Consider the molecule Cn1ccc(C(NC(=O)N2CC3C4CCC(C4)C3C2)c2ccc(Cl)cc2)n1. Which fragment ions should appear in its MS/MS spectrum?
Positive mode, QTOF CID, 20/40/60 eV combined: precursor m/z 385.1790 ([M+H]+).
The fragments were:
[128.0500]=0.024
[129.0571]=0.023 C9H7N+
[143.0733]=0.051
[155.0609]=0.096 C10H7N2+
[164.0265]=0.074
[169.0763]=0.075 C11H9N2+
[170.0842]=0.202 C11H10N2+
[178.0419]=0.029
[190.0289]=0.032
[205.0533]=1.000 C11H10ClN2+
Ion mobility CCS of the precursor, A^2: 195.7
